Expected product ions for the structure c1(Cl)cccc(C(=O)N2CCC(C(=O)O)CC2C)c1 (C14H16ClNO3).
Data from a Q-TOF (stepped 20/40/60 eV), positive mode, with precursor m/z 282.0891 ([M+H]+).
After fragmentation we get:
| m/z | rel. int. |
|---|---|
| 74.016 | 2 |
| 75.024 | 5 |
| 111.000 | 60 |
| 126.092 | 7 |
| 138.996 | 100 |
| 282.090 | 29 |
